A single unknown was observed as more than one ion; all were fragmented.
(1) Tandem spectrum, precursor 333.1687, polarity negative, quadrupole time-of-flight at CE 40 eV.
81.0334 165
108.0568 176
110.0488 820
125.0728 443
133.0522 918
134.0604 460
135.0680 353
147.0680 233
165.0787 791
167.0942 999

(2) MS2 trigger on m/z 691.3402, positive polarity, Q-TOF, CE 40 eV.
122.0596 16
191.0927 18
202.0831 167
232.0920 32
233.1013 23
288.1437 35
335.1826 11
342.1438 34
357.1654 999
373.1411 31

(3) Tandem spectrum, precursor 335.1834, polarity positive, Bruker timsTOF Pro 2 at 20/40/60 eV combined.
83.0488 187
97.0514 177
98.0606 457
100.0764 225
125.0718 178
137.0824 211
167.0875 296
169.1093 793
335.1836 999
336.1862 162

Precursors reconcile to 334.1760 from 333.1687 as [M-H]-, 334.1755 from 691.3402 as [2M+Na]+, 334.1761 from 335.1834 as [M+H]+.
Q: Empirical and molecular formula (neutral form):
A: C15H22N6O3
Q: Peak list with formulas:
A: from the [2M+Na]+ precursor, 357.1654 C15H22N6NaO3+
Q: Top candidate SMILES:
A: COC1CC(c2ncn[nH]2)N(C(=O)COc2c(C)nn(C)c2C)C1
